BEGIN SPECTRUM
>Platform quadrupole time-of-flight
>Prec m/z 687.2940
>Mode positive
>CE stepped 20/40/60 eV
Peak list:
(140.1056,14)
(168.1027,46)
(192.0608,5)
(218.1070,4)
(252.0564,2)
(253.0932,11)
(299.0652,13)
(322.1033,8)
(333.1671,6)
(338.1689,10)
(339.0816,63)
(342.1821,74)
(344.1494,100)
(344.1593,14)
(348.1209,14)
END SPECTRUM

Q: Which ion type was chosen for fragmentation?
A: [2M+H]+
Q: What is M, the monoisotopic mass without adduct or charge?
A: 343.1420
Q: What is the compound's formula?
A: C19H21NO5
Q: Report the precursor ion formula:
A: C38H43N2O10+
Q: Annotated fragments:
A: 344.1494 C19H22NO5+, 168.1027 C9H14NO2+
Q: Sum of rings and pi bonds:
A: 10
Q: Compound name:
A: 5-methoxy-2-[5-methyl-2-(2-methylphenyl)morpholine-4-carbonyl]-4H-pyran-4-one
Q: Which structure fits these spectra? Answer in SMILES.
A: COc1coc(C(=O)N2CC(c3ccccc3C)OCC2C)cc1=O
